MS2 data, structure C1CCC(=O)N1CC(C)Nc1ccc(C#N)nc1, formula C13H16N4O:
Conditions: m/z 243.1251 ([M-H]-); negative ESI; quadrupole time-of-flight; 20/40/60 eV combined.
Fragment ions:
abundant (over 30%) at m/z 84.046 [C4H6NO-] 243.125 [C13H15N4O-].
less abundant (5 to 30%) at m/z 117.046 [C7H5N2-] 118.041 [C6H4N3-] 144.057 [C8H6N3-].
low abundance (up to 5%) at m/z 103.030 [C6H3N2-].
